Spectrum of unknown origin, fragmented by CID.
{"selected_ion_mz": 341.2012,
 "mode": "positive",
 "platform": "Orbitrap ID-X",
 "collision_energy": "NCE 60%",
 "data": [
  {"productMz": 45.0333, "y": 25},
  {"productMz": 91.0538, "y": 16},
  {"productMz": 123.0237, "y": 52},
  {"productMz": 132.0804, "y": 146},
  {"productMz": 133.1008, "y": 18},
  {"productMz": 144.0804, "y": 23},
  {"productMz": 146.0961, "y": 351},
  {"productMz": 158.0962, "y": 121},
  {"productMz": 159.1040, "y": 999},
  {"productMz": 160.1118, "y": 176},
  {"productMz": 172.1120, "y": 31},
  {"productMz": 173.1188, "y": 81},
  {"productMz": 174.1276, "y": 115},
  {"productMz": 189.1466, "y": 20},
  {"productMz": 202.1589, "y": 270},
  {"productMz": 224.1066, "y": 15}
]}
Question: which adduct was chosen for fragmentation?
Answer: [M+H]+
Question: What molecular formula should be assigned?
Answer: C21H25FN2O
Question: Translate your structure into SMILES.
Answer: CCCN1CCCc2cc(CCNC(=O)c3ccccc3F)ccc21
